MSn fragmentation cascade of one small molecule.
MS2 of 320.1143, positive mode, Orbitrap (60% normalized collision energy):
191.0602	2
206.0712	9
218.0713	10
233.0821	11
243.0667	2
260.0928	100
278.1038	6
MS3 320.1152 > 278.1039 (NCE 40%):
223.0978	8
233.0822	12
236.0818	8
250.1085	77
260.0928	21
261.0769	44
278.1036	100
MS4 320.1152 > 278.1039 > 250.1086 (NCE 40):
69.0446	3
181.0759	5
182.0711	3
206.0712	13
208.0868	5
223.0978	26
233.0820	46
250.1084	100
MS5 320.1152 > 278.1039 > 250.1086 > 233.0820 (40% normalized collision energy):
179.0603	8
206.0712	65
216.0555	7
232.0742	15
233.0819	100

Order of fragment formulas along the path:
C17H14N5O2+ -(C2H2O)-> C15H12N5O+ -(CO)-> C14H12N5+ -(H3N)-> C14H9N4+
Ionization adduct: [M+H]+. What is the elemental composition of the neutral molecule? C17H13N5O2. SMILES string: COC(=O)c1cc2c([nH]c3ccccc32)c(-c2ccnc(N)n2)n1.
